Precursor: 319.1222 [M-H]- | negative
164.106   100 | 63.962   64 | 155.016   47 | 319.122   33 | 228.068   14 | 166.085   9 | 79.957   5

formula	C15H20N4O2S
fragments	228.068 C8H12N4O2S-; 164.106 C8H12N4-; 155.016 C7H7O2S-; 63.962 O2S-
smiles	C(c1ccccc1)S(=O)(=O)Nc1c(C)nc(N(C)C)nc1C
instrument	Orbitrap ID-X
collision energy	NCE 30
